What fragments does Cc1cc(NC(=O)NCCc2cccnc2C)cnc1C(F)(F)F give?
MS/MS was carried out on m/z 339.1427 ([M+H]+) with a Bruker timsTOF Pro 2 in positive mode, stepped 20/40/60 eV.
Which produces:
<mz>339.144 120.081 163.087 107.073 157.058 183.037 203.043 137.108 177.064 319.137 106.066 270.043 92.050 77.039 313.085 118.066</mz>
<intensity>100 52 37 35 30 18 15 8 7 6 5 3 3 3 3 3</intensity>
